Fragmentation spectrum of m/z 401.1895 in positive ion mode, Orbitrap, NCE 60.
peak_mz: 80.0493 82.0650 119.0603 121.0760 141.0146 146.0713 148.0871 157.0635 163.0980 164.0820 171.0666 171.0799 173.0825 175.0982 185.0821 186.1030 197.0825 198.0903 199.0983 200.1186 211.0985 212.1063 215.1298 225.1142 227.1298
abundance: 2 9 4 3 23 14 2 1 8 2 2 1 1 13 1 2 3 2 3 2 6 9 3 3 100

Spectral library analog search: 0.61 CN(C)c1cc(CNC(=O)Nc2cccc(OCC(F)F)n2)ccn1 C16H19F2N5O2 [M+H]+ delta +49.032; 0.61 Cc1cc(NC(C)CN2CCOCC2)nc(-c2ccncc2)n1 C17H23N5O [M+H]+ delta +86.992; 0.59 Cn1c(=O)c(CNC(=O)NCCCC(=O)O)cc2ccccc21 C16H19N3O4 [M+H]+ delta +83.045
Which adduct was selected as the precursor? [M+H]+
What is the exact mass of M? 400.1823
Formulas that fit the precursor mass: C20H22F2N6O (-0.2 ppm), C14H24N8O6 (+0.9 ppm), C12H26F2N8O3S (+1.4 ppm), C18H31ClF2O5 (-1.5 ppm); 53 CHNOPSFCl formulas within 5 ppm
Which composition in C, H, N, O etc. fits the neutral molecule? C20H22F2N6O
Ion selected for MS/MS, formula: C20H23F2N6O+
Interpreted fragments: 175.0982 C9H11N4+; 163.0980 C8H11N4+; 146.0713 C8H8N3+; 141.0146 C7H3F2O+; 82.0650 C5H8N+
Any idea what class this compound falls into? Benzene and substituted derivatives / Benzoic acids and derivatives
What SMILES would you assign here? C(C)c1c[nH]c2ncnc(N3CCC(N)(CNC(=O)c4ccc(F)cc4F)C3)c12
